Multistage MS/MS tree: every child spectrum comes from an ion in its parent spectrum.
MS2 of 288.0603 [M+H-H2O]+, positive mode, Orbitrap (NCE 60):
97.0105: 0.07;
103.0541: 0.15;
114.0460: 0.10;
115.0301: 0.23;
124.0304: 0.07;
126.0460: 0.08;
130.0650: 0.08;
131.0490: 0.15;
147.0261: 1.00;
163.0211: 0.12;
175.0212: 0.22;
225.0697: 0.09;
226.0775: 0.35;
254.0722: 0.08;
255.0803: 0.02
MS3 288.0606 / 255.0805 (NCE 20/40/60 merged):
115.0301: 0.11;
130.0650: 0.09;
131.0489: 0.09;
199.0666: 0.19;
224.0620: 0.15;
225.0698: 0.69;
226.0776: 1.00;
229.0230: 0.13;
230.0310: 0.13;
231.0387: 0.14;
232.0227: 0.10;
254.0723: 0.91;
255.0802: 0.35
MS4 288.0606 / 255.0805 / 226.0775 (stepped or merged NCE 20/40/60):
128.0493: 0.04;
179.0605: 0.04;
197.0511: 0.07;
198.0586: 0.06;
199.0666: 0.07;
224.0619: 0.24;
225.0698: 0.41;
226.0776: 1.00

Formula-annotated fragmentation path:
C14H11FN3OS+, minus HS gives C14H10FN3O+, minus CHO gives C13H9FN3+
1. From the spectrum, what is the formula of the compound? C14H12FN3O2S
2. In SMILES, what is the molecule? OC(CNc1ncc(F)cn1)c1ccc(-c2ccco2)s1
